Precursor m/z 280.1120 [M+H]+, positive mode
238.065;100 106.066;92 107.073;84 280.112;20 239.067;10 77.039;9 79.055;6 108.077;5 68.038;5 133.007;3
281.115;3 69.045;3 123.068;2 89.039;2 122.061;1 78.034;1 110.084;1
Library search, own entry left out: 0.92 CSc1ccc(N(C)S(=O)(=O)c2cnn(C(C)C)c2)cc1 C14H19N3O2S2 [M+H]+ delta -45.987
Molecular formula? C13H17N3O2S
Interpreted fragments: 238.065 C10H12N3O2S+, 133.007 C3H5N2O2S+, 107.073 C7H9N+, 106.066 C7H8N+, 79.055 C6H7+, 77.039 C6H5+, 68.038 C3H4N2+
Identify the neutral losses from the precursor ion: C3H6 (propene) to 238.065
Diagnostic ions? 77.039 = phenyl
Compute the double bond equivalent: 7
Functional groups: aniline nitrogen; sulfonamide; benzene ring; pyrazole
Tentative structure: Cc1ccccc1NS(=O)(=O)c1cnn(C(C)C)c1
Annotated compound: N-(2-methylphenyl)-1-(propan-2-yl)-1H-pyrazole-4-sulfonamide
MS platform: Bruker timsTOF Pro 2
Energy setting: stepped 20/40/60 eV
Collision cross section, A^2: 165.5
